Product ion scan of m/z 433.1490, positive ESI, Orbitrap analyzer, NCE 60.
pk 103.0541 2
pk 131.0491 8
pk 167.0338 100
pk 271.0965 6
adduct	[M+H]+
formula	C22H24O9
fragments	271.0965 C16H15O4+, 167.0338 C8H7O4+, 131.0491 C9H7O+
groups	ketone; alcohol; methoxy; glycoside; benzene ring
smiles	COc1cc(OC2OC(CO)C(O)C(O)C2O)cc2c1C(=O)CC(c1ccccc1)O2
name	5-MethoxyPinocembroside
